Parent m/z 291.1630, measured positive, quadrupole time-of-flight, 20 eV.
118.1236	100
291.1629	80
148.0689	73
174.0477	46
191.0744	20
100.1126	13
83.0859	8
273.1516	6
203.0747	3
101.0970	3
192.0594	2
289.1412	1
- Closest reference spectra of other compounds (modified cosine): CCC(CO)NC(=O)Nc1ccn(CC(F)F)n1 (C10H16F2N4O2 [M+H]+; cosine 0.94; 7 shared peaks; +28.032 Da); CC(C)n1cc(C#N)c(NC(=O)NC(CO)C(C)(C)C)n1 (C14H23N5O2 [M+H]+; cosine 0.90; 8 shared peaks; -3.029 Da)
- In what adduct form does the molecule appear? [M+H]+
- Which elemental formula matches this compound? C12H20F2N4O2
- Rings/DBs: 4
- Structural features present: alcohol; urea; pyrazole
- Can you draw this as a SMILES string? FC(F)Cn1ccc(NC(=O)NC(CO)C(C)(C)C)n1
